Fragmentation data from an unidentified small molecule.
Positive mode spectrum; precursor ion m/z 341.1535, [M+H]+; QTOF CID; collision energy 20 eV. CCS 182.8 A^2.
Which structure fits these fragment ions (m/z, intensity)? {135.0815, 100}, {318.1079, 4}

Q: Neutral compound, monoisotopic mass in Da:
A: 340.1457
Q: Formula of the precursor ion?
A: C16H25N2O4S+
Q: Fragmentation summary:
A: 135.0815 C9H11O+
Q: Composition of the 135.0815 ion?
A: C9H11O+
Q: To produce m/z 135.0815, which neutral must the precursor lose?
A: C7H14N2O3S
Q: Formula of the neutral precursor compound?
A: C16H24N2O4S
Q: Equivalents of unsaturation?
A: 6
Q: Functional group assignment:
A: amide, sulfone, methoxy, secondary amine, benzene ring
Q: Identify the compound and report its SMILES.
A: COc1ccc(CN(C)C(=O)CC2CS(=O)(=O)CCN2)cc1C
Q: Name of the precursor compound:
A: 2-(1,1-dioxo-1lambda6-thiomorpholin-3-yl)-N-[(4-methoxy-3-methylphenyl)methyl]-N-methylacetamide
